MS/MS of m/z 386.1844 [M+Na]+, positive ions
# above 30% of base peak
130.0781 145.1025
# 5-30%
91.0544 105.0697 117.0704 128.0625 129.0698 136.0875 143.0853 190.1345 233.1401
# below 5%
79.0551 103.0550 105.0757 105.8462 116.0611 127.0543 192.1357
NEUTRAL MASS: 363.1947
CANDIDATE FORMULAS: C22H25N3O2 (+1.4 ppm), C11H27F2N5O6 (+6.2 ppm), C12H28F3N5O2S (+9.9 ppm); 44 CHNOPSFCl formulas within 10 ppm
FORMULA: C22H25N3O2
FRAGMENTS: 190.1345 C11H16N3+, 145.1025 C11H13+, 130.0781 C10H10+, 129.0698 C10H9+, 128.0625 C10H8+, 117.0704 C9H9+, 105.0697 C8H9+, 91.0544 C7H7+
NAME: N-(7-methyl-1,2,3,4-tetrahydronaphthalen-1-yl)-6-(pyrrolidine-1-carbonyl)pyridine-2-carboxamide
SMILES: Cc1ccc2c(c1)C(NC(=O)c1cccc(C(=O)N3CCCC3)n1)CCC2
INSTRUMENT: Bruker timsTOF Pro 2
COLLISION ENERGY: 60 eV
CCS: 278.0
